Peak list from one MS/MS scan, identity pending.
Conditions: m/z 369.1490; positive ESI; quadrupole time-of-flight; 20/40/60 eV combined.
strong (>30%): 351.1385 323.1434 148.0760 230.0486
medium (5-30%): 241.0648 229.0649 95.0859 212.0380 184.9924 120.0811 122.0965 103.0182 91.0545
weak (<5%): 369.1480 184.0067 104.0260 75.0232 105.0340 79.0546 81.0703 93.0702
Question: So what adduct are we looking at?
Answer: [M+H]+
Question: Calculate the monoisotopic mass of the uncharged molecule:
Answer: 368.1406
Question: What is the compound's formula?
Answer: C17H24N2O5S
Question: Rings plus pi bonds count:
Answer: 7
Question: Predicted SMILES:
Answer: CN(C)C(=O)c1cccc(S(=O)(=O)NCC2CCC(C(=O)O)CC2)c1
